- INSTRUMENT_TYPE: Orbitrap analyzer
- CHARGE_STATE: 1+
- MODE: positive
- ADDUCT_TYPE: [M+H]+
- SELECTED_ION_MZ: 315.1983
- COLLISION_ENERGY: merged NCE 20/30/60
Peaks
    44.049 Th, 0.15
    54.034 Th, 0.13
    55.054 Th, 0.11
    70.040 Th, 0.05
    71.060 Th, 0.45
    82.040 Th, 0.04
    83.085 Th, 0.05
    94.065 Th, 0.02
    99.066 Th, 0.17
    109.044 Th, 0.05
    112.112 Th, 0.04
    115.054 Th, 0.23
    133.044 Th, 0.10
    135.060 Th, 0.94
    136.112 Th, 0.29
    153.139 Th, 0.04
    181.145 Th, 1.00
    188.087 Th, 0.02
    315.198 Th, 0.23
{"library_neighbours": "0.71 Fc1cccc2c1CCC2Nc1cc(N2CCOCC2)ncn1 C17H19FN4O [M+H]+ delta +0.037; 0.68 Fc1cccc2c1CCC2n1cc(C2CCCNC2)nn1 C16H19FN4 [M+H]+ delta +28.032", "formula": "C18H23FN4", "fragments": "181.145 C9H17N4+, 135.060 C9H8F+, 115.054 C9H7+, 99.066 C3H7N4+, 44.049 C2H6N+", "smiles": "Fc1cccc2c1CCC2n1cc(CNC2CCCCC2)nn1"}
